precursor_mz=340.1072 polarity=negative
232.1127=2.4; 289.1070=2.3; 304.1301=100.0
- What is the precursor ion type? [M+Cl]-
- Molecular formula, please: C15H19N3O4
- Annotated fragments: 304.1301 C15H18N3O4-
- What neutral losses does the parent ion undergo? ClH (hydrogen chloride) to 304.1301
- rdbe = 8
- What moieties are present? amide, methoxy, benzene ring, pyrazole
- Give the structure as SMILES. COc1cc(C(=O)Nc2cc(C)nn2C)cc(OC)c1OC
- Common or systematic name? N-(1,3-dimethyl-1H-pyrazol-5-yl)-3,4,5-trimethoxybenzamide
- Instrument: Orbitrap ID-X
- Energy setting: NCE 20
